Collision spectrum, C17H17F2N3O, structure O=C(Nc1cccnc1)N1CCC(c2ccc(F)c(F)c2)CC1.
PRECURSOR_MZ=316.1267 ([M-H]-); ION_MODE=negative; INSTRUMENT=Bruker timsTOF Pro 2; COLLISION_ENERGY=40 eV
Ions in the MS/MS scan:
ProductMz, int (%)
93.0454, 16
113.0208, 62
119.0251, 100
139.0353, 7
141.0522, 12
165.0526, 21
167.0671, 37
194.0788, 43
CCS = 178.1
